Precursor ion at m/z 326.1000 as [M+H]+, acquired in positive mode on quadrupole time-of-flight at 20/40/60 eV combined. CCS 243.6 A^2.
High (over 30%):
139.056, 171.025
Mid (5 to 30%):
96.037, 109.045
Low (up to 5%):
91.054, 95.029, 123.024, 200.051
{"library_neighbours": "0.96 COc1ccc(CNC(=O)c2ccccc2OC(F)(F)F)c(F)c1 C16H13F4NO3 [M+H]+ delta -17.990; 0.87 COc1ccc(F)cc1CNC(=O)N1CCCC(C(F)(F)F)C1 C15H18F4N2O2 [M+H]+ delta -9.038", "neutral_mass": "325.0926", "candidate_formulas": "C16H14F3NO3 (+0.4 ppm), C13H16ClN5O3 (-4.4 ppm), C10H19N3O7S (-5.1 ppm), C10H19ClF3NO5 (+7.2 ppm), C14H13F6NO (+8.0 ppm); 62 CHNOPSFCl formulas within 10 ppm", "formula": "C16H14F3NO3", "groups": "amide; methoxy; benzene ring; aryl fluoride", "smiles": "COc1ccc(CNC(=O)c2ccccc2OC(F)F)c(F)c1"}
